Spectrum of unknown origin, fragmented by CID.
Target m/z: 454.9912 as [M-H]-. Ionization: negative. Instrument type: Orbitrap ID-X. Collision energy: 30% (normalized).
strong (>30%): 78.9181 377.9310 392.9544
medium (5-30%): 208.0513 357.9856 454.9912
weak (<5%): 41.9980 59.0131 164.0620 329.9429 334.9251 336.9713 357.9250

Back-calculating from [M-H]-, 454.9912 + 1.0073 yields a neutral mass of 455.9985 Da.
Elemental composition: C17H15BrClFN4O3, -3.4 ppm, RDBE 11.
Peak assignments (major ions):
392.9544 C15H8BrClFN4O-, loss of C2H6O2
329.9429 C14H6BrClN3-, loss of C3H8FNO3
41.9980 CNO-, loss of C16H14BrClFN3O2; cyanate
The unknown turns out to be Selumetinib; its formula is C17H15BrClFN4O3 and its SMILES is c1(Br)ccc(Nc2c(C(=O)NOCCO)cc3c(ncn3C)c2F)c(Cl)c1.
Which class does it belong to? Organoheterocyclic compounds > Benzimidazoles
